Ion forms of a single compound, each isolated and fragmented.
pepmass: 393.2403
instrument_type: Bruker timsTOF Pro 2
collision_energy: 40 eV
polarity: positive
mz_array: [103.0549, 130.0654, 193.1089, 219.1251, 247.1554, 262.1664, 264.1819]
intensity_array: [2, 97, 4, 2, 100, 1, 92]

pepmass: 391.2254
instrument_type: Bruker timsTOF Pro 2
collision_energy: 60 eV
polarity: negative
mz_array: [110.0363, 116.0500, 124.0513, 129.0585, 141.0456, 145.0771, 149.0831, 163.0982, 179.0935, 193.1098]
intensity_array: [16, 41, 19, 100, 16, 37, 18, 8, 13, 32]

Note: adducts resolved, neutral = 392.2330 from 393.2403 as [M+H]+, 392.2327 from 391.2254 as [M-H]-.
{"formula": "C22H28N6O", "fragments": "from the [M-H]- precursor, 193.1098 C9H13N4O-; 149.0831 C7H9N4-; 145.0771 C9H9N2-; 129.0585 C9H7N-; 116.0500 C8H6N-", "smiles": "c1cc(CNC2CCCN(c3cc(N4CCOCC4)ncn3)C2)c2[nH]ccc2c1"}
